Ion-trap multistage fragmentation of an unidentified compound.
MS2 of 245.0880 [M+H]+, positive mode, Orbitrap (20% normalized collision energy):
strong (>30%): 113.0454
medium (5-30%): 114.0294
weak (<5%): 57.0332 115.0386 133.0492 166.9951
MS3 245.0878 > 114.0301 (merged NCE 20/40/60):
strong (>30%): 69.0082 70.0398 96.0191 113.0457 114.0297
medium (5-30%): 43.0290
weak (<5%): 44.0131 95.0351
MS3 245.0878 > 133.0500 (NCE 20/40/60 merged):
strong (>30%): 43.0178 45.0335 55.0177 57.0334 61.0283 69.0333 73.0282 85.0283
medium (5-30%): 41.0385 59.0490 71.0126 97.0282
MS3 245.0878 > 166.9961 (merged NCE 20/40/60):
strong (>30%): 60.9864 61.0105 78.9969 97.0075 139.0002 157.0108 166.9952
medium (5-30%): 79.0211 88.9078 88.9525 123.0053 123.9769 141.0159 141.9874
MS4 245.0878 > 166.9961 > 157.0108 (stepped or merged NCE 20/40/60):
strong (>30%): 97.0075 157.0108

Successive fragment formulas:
C8H13N4O5+ -(C3H4N4O)-> C5H9O4+
Identify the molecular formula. C8H12N4O5
Give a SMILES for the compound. NC(=O)c1ncn(C2OC(CO)C(O)C2O)n1
Compound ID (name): ribavirin
Exam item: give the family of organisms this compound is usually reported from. Trichocomaceae
